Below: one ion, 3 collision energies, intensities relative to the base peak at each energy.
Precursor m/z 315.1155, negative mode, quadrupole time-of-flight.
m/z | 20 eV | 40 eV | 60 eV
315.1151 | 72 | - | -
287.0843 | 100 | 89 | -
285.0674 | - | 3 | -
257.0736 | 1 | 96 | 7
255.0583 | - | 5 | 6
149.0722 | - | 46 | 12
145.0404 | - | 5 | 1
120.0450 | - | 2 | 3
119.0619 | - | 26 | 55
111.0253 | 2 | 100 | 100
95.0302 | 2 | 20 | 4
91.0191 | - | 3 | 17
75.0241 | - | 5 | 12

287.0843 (C15H12FN2O3-) is most intense at low collision energy but is overtaken by 111.0253 (C6H4FO-) at high collision energy.
{"adduct": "[M-H]-", "fragments": "287.0843 C15H12FN2O3-, 257.0736 C14H10FN2O2-, 149.0722 C8H9N2O-, 119.0619 C7H7N2-, 111.0253 C6H4FO-, 95.0302 C6H4F-, 91.0191 C6H3O-, 75.0241 C6H3-", "formula": "C17H17FN2O3", "smiles": "CCOc1c(F)cccc1C(=O)Nc1cnc2c(c1)COCC2"}
